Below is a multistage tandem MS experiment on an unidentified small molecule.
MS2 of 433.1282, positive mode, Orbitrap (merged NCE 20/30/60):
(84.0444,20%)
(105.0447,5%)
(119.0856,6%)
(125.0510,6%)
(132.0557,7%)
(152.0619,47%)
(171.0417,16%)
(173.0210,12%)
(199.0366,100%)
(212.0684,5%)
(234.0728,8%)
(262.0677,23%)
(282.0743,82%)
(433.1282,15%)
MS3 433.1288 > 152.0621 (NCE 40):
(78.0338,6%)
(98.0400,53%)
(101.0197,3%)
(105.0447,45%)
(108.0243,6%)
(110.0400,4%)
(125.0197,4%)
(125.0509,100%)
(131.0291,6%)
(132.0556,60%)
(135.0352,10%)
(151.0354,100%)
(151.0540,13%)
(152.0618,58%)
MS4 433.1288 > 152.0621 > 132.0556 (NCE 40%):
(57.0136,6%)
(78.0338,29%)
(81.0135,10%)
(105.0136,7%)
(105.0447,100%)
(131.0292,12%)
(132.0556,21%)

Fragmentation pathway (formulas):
C21H17F4N4O2+ -(C14H10F3NO2)-> C7H7FN3+ -(FH)-> C7H6N3+
adduct: [M+H]+
formula: C21H16F4N4O2
class: Benzenoids > Benzene and substituted derivatives > Trifluoromethylbenzenes
smiles: CC1=C(C(=O)Nc2cc3cn[nH]c3cc2F)C(c2ccc(C(F)(F)F)cc2)CC(=O)N1
